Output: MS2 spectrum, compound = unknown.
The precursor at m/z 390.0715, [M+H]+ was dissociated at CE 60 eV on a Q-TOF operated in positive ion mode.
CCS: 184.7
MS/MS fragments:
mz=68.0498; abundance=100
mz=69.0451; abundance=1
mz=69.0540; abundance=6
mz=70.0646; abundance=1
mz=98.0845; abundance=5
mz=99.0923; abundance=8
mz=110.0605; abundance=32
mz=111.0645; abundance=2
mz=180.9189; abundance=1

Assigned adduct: [M+H]+. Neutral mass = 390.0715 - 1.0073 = 389.0642 Da.
Tolerance 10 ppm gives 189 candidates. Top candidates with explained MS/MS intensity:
C14H12FN9S2 +0.3 ppm, 95%
C15H18Cl2FN5S -0.5 ppm, 95%
C11H21FN3O5PS2 -0.5 ppm, 96%
C12H21ClFN3O4S2 -1.0 ppm, 96%
C15H20ClN3O3S2 +2.0 ppm, 95%
Fragment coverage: C15H20ClN3O3S2 equals C11H21FN3O5PS2. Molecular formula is C15H20ClN3O3S2 (+2.0 ppm, RDBE 7).
Given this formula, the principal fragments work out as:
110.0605 C6H8NO+, loss of C9H13ClN2O2S2
99.0923 C5H11N2+, loss of C10H10ClNO3S2
98.0845 C5H10N2+, loss of C10H11ClNO3S2
68.0498 C4H6N+, loss of C11H15ClN2O3S2
Final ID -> Cc1noc(C)c1CN1CCCN(S(=O)(=O)c2ccc(Cl)s2)CC1 | C15H20ClN3O3S2
Isomeric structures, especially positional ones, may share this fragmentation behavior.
